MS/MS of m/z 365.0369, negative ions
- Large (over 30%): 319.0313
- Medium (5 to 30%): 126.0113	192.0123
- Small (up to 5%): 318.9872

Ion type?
[M+HCOO]-
Candidate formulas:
C15H13ClN2O2S (+0.2 ppm), C13H6F6N2O (+0.8 ppm), C9H14F2O8S (+3.0 ppm), C9H17FO7S2 (-4.0 ppm); 48 CHNOPSFCl formulas within 5 ppm
Best-fit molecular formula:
C15H13ClN2O2S
Putative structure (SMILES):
S=C(NCc1ccc2c(c1)OCO2)Nc1ccc(Cl)cc1
Instrument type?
Orbitrap ID-X
CE:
NCE 20%
